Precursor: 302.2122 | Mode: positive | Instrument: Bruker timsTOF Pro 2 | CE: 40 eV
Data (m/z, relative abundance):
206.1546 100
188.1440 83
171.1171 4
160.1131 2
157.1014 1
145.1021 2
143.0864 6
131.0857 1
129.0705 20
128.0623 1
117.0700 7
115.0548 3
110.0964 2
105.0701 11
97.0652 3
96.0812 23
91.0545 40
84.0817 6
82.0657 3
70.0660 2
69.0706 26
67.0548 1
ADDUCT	[M+H]+
NEUTRAL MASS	301.2042
PRECURSOR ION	C19H28NO2+
FRAGMENTS	206.1546 C13H20NO+, 188.1440 C13H18N+, 96.0812 C6H10N+, 91.0545 C7H7+, 69.0706 C5H9+
DIAGNOSTIC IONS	91.0545 = benzyl/tropylium, 84.0817 = tetrahydropyridinium (piperidine type)
FORMULA	C19H27NO2
RDBE	7
GROUPS	amide; alcohol; benzene ring; piperidine
SMILES	O=C(C1CCCC1)N1CCCC(CO)(Cc2ccccc2)C1
